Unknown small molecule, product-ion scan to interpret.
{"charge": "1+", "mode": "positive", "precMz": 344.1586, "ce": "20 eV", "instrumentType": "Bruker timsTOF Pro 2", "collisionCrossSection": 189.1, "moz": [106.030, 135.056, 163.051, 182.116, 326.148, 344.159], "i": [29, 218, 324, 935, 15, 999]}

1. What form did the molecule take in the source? [M+H]+
2. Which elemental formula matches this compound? C16H20F3N3O2
3. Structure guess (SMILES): CC1(C)CN(C(=O)CNC(=O)c2cccnc2)CCC1C(F)(F)F
